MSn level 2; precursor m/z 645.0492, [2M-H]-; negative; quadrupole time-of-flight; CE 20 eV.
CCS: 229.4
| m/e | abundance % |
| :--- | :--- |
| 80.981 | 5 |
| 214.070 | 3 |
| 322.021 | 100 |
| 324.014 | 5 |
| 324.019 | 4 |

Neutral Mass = 323.0286
Precursor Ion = C28H25N2O8S4-
Formula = C14H13NO4S2
Groups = carboxylic acid, aniline nitrogen, sulfonamide, benzene ring, thiophene
Smiles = c1ccc2c(c1)C(C)CN2S(=O)(=O)c1cc(C(=O)O)cs1
